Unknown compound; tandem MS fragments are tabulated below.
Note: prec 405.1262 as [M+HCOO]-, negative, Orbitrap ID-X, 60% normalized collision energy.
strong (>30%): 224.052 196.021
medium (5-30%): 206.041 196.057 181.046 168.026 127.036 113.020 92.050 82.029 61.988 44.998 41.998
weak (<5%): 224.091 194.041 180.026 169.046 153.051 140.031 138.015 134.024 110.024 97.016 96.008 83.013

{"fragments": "140.031 C7H4F2N-, 97.016 C4H3NO2-, 92.050 C6H6N-, 82.029 C4H4NO-, 41.998 CNO-", "formula": "C19H18F2N2O3", "rdbe": "11", "smiles": "COc1ccc(N2CC(C(=O)NCc3cc(F)cc(F)c3)CC2=O)cc1"}
